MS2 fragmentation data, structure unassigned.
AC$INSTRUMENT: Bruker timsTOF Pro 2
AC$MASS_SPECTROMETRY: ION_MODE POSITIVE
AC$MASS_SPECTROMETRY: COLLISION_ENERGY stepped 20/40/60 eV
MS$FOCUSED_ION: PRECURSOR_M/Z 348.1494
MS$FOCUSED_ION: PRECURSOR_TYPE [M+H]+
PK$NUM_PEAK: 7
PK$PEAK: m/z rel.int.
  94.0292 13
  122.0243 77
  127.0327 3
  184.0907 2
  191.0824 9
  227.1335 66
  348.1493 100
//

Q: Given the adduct [M+H]+, what is the neutral mass? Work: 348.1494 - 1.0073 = 347.1421 Da.
Taking C16H21N5O2S from the 63 candidates at 10 ppm (+1.5 ppm error, RDBE 9).
Major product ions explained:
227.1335 C10H19N4S+, loss of C6H3NO2
191.0824 C10H11N2O2+, loss of C6H11N3S
122.0243 C6H4NO2+, loss of C10H18N4S
94.0292 C5H4NO+, loss of C11H18N4OS
Structural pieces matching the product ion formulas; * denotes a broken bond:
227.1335 *N1CCN(c2nc(C(C)(C)C)ns2)CC1
191.0824 *CCN(CC*)C(=O)c1ccc(=O)[nH]c1
122.0243 *C(=O)c1ccc(=O)[nH]c1
94.0292 *c1ccc(=O)[nH]c1
It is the C16H21N5O2S compound drawn as CC(C)(C)c1nsc(N2CCN(C(=O)c3ccc(=O)[nH]c3)CC2)n1.
